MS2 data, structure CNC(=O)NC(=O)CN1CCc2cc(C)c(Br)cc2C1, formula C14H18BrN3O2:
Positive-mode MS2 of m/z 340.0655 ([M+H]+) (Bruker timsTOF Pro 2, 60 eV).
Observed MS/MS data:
158.0974 100 C11H12N+
130.0783 89 C10H10+
132.0943 89 C10H12+
196.9967 69 C9H10Br+
144.0817 60 C10H10N+
238.0236 59 C11H13BrN+
117.0704 57 C9H9+
115.0546 38 C9H7+
129.0704 35 C10H9+
131.0859 27 C10H11+
85.0409 20 C3H5N2O+
118.0778 17 C9H10+
236.0079 12 C11H11BrN+
91.0554 10 C7H7+
143.0742 8 C10H9N+
210.0048 8 C10H11Br+
Ion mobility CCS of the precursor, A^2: 173.6
